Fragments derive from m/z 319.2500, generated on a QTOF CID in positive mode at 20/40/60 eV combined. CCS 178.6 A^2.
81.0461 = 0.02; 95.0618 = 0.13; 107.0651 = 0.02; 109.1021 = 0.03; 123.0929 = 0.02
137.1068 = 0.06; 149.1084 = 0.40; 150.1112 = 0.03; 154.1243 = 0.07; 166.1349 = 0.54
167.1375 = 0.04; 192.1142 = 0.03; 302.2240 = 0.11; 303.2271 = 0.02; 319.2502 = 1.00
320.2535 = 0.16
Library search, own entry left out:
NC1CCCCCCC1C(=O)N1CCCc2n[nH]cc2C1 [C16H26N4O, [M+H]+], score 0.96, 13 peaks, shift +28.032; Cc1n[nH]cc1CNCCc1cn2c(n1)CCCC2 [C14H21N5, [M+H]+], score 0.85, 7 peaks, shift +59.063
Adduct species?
[M+H]+
Theoretical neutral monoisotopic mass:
318.2420
Candidate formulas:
C18H30N4O (+2.4 ppm), C17H34O5 (+6.6 ppm), C11H27FN10 (+7.2 ppm); 8 CHNOPSFCl formulas within 10 ppm
Identify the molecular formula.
C18H30N4O
Give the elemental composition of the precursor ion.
C18H31N4O+
What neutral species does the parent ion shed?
H3N (ammonia) to 302.2240
Functional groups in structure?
amide, primary amine, pyrazole
What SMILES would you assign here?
CC1(C)Cc2[nH]ncc2CN(C(=O)C2CCCCCCC2N)C1
